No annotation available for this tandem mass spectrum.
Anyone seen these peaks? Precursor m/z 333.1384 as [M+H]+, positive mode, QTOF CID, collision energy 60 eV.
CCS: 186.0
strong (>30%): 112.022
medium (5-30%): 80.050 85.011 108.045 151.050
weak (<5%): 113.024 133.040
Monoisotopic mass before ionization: 332.1307
Ion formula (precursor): C16H21N4O2S+
Top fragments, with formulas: 112.022 C5H6NS+, 108.045 C6H6NO+, 80.050 C5H6N+
Which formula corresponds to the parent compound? C16H20N4O2S
Q: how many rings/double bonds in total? 9
What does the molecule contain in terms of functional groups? urea, pyridine, thiazole
Structure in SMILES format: CC(NC(=O)NCc1ccc(OCC2CC2)nc1)c1cscn1
